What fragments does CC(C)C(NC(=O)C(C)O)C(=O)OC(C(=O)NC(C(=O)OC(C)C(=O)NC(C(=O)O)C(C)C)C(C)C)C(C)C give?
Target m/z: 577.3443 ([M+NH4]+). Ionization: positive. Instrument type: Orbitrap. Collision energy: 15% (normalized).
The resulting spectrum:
343.2225 40 C17H31N2O5+
371.2173 100 C18H31N2O6+
389.2283 9 C18H33N2O7+
514.3116 24 C25H44N3O8+
542.3063 22 C26H44N3O9+
560.3173 35 C26H46N3O10+
